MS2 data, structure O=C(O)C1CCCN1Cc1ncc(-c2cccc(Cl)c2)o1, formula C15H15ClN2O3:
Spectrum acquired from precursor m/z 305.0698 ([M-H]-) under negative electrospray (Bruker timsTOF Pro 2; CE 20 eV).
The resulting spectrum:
30-100% at m/z 178.0058 [C9H5ClNO-], 305.0684 [C15H14ClN2O3-].
5-30% at m/z 229.0794, 261.0802 [C14H14ClN2O-].
0-5% at m/z 135.9950, 138.0564.
CCS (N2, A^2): 237.8
